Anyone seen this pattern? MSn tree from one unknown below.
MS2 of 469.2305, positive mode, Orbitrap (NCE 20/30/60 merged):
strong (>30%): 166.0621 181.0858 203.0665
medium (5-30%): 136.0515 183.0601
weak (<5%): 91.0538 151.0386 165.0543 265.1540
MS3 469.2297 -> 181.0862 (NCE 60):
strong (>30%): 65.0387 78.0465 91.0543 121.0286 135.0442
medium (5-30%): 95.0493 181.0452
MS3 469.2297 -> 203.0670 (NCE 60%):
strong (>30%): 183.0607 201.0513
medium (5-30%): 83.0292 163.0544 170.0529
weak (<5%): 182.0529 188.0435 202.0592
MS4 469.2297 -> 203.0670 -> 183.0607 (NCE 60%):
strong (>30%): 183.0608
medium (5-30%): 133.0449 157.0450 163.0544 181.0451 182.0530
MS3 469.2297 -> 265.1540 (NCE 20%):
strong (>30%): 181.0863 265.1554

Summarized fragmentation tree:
C27H31F2N2O3+ -(C17H18F2N2)-> C10H13O3+
C27H31F2N2O3+ -(C14H22N2O3)-> C13H9F2+ -(FH)-> C13H8F+
C27H31F2N2O3+ -(C13H10F2)-> C14H21N2O3+
Which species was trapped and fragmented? [M+H]+
Anyone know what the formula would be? C27H30F2N2O3
Any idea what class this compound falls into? Benzenoids > Benzene and substituted derivatives > Diphenylmethanes
Write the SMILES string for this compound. COc1ccc(CN2CCN(C(c3ccc(F)cc3)c3ccc(F)cc3)CC2)c(OC)c1OC
Name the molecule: lomerizine
